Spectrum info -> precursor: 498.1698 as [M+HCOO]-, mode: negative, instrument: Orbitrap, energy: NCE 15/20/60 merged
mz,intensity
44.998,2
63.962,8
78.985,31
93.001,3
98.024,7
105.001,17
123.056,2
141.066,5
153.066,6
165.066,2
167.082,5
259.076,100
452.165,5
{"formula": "C24H27N3O4S", "groups": "amide, lactam, sulfone, tertiary amine, benzene ring", "smiles": "O=C(NCCN1CCS(=O)(=O)CC1)C1CC(=O)N(c2ccc3c(c2)Cc2ccccc2-3)C1"}
